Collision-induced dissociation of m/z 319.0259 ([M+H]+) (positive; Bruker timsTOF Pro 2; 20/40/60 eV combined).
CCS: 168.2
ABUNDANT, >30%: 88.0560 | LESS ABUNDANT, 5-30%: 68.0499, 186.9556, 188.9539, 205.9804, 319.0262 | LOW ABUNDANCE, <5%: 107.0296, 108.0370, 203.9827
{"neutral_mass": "318.0179", "fragments": "186.9556 C7H5BrF+, 88.0560 C4H7FN+, 68.0499 C4H6N+", "formula": "C12H13BrF2N2O", "rdbe": "6", "smiles": "O=C(NCc1cc(Br)ccc1F)C1CC(F)CN1", "name": "(2R,4S)-N-[(5-bromo-2-fluorophenyl)methyl]-4-fluoropyrrolidine-2-carboxamide"}
